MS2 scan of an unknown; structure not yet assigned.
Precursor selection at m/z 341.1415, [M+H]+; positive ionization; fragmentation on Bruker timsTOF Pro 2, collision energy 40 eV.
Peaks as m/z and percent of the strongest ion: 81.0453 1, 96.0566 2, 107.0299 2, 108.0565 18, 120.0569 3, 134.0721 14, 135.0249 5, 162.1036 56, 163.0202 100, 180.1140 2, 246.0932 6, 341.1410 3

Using [M+H]+, the arithmetic 341.1415 - 1.0073 gives 340.1342 Da for M.
Taking C18H17FN4O2 from the 63 candidates at 10 ppm (+2.0 ppm error, RDBE 12).
Formulas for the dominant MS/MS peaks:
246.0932 C14H13FNO2+, loss of C4H5N3
163.0202 C9H4FO2+, loss of C9H14N4
135.0249 C8H4FO+, loss of C10H14N4O
Rough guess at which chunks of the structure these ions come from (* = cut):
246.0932 *CCCC(C*)NC(=O)c1cc(F)cc2ccoc12
163.0202 *C(=O)c1cc(F)cc2ccoc12
135.0249 *c1cc(F)cc2ccoc12
The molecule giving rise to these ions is O=C(NC1CCCN(c2cccnn2)C1)c1cc(F)cc2ccoc12 (C18H17FN4O2).
